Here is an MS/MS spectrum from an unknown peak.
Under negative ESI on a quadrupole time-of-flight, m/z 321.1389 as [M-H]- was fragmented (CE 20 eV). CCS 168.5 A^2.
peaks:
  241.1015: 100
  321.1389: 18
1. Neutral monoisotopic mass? 322.1463
2. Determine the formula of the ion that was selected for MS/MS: C15H21N4O2S-
3. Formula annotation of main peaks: 241.1015 C11H17N2O2S-
4. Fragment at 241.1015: C11H17N2O2S-
5. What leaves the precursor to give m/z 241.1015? C4H4N2
6. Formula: C15H22N4O2S
7. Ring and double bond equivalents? 7
8. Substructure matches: secondary amine, sulfonamide, benzene ring, imidazole
9. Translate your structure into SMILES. CC(C)(C)NS(=O)(=O)c1ccccc1CNCc1ncc[nH]1
